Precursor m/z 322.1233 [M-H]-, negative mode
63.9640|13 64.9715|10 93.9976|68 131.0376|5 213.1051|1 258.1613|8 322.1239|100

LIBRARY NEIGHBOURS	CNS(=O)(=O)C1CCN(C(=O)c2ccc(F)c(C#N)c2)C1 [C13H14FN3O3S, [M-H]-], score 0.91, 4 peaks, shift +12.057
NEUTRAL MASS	323.1304
FORMULA	C15H21N3O3S
PRECURSOR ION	C15H20N3O3S-
FRAGMENTS	93.9976 CH4NO2S-, 64.9715 HO2S-, 63.9640 O2S-
GROUPS	methoxy; tertiary amine; nitrile; sulfonamide; benzene ring; piperidine
SMILES	CNS(=O)(=O)C1CCCN(Cc2ccc(C#N)c(OC)c2)C1
INSTRUMENT	Bruker timsTOF Pro 2
COLLISION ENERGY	20/40/60 eV combined
CCS	173.1
